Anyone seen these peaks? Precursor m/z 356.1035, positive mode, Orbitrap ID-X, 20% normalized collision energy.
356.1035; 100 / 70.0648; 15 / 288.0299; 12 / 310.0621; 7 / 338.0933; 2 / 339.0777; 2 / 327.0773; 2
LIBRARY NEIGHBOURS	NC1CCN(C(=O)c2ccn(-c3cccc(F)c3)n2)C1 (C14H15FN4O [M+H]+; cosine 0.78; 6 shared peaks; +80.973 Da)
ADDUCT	[M+H]+
CANDIDATE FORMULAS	C16H16F3N3OS (-1.1 ppm), C14H23Cl2NO5 (+2.5 ppm), C13H23ClNO6P (+3.0 ppm), C11H14FN9O2S (-3.7 ppm), C7H15F5N7O2P (+4.9 ppm); 48 CHNOPSFCl formulas within 5 ppm
FORMULA	C16H16F3N3OS
SMILES	Cc1sc(-c2ccc(C(F)(F)F)cc2)nc1C(=O)N1CCC(N)C1
